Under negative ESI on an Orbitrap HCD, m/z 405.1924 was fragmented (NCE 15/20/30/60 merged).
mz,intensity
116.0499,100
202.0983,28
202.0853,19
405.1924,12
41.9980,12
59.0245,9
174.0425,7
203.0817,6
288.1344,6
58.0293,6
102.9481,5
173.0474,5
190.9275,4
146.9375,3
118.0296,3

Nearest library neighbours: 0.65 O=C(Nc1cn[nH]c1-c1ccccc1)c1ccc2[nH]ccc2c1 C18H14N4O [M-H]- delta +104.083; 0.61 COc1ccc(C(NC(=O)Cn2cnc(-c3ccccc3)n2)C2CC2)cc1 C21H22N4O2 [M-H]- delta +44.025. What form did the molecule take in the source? [M-H]-. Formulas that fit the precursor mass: C18H26F4N4O2 (+1.2 ppm), C22H30O7 (+1.3 ppm), C23H26N4O3 (-2.0 ppm); 52 CHNOPSFCl formulas within 5 ppm. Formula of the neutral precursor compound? C23H26N4O3. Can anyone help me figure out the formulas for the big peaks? 288.1344 C15H18N3O3-, 203.0817 C11H11N2O2-, 202.0983 C11H12N3O-, 118.0296 C7H4NO-, 116.0499 C8H6N-, 59.0245 CH3N2O-, 58.0293 C2H4NO-, 41.9980 CNO-. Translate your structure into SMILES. CCOc1ccc(N2CC(NC(=O)NCCn3ccc4ccccc43)CC2=O)cc1.
